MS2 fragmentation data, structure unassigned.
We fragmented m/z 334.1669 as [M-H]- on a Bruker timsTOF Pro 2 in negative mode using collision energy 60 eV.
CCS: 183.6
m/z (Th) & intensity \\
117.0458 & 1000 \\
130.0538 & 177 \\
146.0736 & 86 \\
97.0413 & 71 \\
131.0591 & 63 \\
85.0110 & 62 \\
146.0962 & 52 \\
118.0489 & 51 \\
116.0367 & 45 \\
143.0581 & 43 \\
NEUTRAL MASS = 335.1746
PRECURSOR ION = C19H20N5O-
FRAGMENTS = 146.0736 C8H8N3-; 130.0538 C8H6N2-; 117.0458 C7H5N2-
FORMULA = C19H21N5O
RDBE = 12
GROUPS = amide; benzene ring; imidazole; alkyne
SMILES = C#CCCC1(CCC(=O)NCc2nc3ccccc3n2C2CC2)N=N1
